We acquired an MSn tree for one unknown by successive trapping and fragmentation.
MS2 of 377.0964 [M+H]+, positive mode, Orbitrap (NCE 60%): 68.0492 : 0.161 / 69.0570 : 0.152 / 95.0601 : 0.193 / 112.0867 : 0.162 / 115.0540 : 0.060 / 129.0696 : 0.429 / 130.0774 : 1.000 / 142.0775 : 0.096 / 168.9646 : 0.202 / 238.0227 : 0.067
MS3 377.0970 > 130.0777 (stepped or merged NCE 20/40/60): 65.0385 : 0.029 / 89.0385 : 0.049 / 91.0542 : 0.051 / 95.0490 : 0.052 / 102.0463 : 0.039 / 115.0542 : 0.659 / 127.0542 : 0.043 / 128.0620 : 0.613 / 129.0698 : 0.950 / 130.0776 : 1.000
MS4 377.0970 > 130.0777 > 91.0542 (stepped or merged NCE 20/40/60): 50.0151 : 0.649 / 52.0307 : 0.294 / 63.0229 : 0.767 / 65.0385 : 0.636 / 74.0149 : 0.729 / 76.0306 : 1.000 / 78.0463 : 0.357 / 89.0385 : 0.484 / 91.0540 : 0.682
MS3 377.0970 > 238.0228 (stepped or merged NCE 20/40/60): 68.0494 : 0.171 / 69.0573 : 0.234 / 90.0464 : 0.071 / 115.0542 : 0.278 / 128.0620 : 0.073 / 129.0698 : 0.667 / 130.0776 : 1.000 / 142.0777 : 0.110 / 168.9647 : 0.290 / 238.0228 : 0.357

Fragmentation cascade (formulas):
C17H22BrN4O+ -(C7H12BrN4O)-> C10H10+ -(C3H3)-> C7H7+
C17H22BrN4O+ -(C6H9N3O)-> C11H13BrN+
FORMULA	C17H21BrN4O
SMILES	Cc1n[nH]c(C)c1NC(=O)CN1CCCC1c1cccc(Br)c1
